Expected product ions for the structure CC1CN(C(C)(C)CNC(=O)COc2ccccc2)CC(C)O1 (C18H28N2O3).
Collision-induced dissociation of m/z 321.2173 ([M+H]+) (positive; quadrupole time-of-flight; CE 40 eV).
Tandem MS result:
# mz I(rel) assignment
71.0735 21 C4H9N+
72.0810 76 C4H10N+
77.0389 336 C6H5+
79.0546 188 C6H7+
84.0811 408 C5H10N+
98.0970 204 C6H12N+
107.0497 999 C7H7O+
113.0841 58 C6H11NO+
116.1077 260 C6H14NO+
119.0493 23 C8H7O+
178.1240 59 C11H16NO+
206.1185 144 C12H16NO2+
